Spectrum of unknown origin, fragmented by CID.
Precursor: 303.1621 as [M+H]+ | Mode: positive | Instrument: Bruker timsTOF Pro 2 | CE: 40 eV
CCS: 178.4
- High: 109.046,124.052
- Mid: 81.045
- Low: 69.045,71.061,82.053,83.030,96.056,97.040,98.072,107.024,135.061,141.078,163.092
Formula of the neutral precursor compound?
C16H19FN4O
Structure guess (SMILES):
Cn1cc(NC(=O)NC(c2ccc(F)cc2)C2CCC2)cn1
